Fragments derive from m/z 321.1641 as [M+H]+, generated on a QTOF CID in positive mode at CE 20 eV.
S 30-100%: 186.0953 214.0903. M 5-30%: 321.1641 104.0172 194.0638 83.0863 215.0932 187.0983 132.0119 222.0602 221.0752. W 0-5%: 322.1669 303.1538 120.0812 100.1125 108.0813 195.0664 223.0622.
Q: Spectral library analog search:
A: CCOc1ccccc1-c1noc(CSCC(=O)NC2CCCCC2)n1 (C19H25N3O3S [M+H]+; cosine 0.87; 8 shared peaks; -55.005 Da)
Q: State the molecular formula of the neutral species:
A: C17H24N2O2S
Q: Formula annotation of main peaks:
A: 214.0903 C10H16NO2S+; 186.0953 C9H16NOS+; 104.0172 C3H6NOS+
Q: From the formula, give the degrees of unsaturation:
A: 7
Q: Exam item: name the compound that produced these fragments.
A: N-(2-methylcyclopentyl)-2-({[(4-methylphenyl)carbamoyl]methyl}sulfanyl)acetamide
Q: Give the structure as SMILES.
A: Cc1ccc(NC(=O)CSCC(=O)NC2CCCC2C)cc1
